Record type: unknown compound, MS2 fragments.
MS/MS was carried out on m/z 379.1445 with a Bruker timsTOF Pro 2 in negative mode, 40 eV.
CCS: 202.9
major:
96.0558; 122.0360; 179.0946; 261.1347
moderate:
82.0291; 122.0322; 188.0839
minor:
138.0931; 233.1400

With [M-H]- as the ion type, we get M = 379.1445 + 1.0073 = 380.1518.
Formula: C17H24N4O4S, -0.1 ppm, RDBE 8 (one of 105 candidates at 10 ppm).
My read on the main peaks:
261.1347 C13H17N4O2-, loss of C4H6O2S
188.0839 C10H10N3O-, loss of C7H13NO3S
179.0946 C8H11N4O-, loss of C9H12O3S
138.0931 C8H12NO-, loss of C9H11N3O3S
122.0360 C5H4N3O-, loss of C12H19NO3S
96.0558 C4H6N3-, loss of C13H17NO4S
82.0291 C4H4NO-, loss of C13H19N3O3S
Portions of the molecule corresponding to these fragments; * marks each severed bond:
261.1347 *n1nc(C)cc1NC(=O)CN(CC)Cc1ccoc1
179.0946 *N(CC)CC(=O)Nc1cc(C)nn1*
138.0931 *CN(CC)Cc1ccoc1
122.0360 *C(=O)Nc1cc(C)nn1*
Formula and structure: C17H24N4O4S; CCN(CC(=O)Nc1cc(C)nn1C1CCS(=O)(=O)C1)Cc1ccoc1
Note: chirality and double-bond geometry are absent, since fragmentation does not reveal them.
